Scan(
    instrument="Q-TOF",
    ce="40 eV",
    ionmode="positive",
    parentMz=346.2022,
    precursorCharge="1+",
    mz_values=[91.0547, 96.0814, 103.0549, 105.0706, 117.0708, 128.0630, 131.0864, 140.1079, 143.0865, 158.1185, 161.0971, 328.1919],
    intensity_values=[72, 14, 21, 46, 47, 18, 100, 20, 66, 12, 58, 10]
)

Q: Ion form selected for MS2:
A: [M+H]+
Q: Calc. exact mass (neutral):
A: 345.1940
Q: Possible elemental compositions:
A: C15H30F3NO2S (0.0 ppm), C20H27NO4 (+2.7 ppm), C17H29ClFN3O (-9.8 ppm); 28 CHNOPSFCl formulas within 10 ppm
Q: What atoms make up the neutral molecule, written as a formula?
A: C20H27NO4
Q: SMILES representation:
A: C1COCCC1(C(=O)N1CCCC(CCC(=O)O)C1)c1ccccc1
